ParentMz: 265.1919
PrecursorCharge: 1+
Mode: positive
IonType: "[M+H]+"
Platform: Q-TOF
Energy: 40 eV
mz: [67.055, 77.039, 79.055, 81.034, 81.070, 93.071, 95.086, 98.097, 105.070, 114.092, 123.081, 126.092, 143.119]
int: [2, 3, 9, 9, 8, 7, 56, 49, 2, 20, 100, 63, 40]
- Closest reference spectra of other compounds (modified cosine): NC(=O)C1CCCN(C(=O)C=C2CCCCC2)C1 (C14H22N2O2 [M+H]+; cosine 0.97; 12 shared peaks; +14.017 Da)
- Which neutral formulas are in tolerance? C13H29O3P (-3.1 ppm), C15H24N2O2 (+3.2 ppm), C10H25ClN6 (+6.4 ppm), C12H28N2O2S (-9.6 ppm); 8 CHNOPSFCl formulas within 10 ppm
- Identify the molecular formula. C15H24N2O2
- Enter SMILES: C(N)(=O)C1CCC(C)N(C(=O)C=C2CCCCC2)C1
